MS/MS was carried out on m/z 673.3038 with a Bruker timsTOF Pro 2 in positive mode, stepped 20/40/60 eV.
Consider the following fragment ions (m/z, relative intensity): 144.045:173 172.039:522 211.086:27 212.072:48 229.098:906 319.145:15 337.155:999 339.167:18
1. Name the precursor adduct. [2M+H]+
2. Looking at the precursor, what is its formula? C40H41N4O6+
3. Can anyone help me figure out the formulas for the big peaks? 337.155 C20H21N2O3+, 229.098 C13H13N2O2+, 172.039 C10H6NO2+
4. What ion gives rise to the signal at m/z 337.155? C20H21N2O3+
5. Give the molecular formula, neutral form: C20H20N2O3
6. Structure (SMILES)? Cc1cccc(OC(C)CNC(=O)c2cc3ccccc3c(=O)[nH]2)c1
